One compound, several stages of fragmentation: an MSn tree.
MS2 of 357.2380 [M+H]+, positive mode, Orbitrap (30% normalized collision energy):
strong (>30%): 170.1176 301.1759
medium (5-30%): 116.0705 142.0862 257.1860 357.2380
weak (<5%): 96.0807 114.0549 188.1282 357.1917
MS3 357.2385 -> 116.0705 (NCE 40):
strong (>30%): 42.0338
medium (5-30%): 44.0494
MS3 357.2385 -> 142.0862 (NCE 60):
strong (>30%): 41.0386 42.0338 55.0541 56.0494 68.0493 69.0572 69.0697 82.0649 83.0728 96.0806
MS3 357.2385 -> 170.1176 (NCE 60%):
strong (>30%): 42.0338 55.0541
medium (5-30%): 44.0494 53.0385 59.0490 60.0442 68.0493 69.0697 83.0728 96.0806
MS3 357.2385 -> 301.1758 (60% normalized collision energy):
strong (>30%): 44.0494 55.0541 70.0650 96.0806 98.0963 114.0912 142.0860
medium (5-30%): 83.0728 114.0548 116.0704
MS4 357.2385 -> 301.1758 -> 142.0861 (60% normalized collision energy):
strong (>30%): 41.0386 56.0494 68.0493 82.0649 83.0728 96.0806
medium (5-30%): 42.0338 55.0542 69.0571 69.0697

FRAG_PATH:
C18H33N2O5+ -(C13H23NO3)-> C5H10NO2+
C18H33N2O5+ -(C11H21NO3)-> C7H12NO2+
C18H33N2O5+ -(C9H17NO3)-> C9H16NO2+
C18H33N2O5+ -(C4H8)-> C14H25N2O5+ -(C7H13NO3)-> C7H12NO2+
Composition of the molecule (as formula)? C18H32N2O5
Q: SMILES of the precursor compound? CCOC(=O)CN1CCC(OC2CC(NC(=O)OC(C)(C)C)C2)CC1
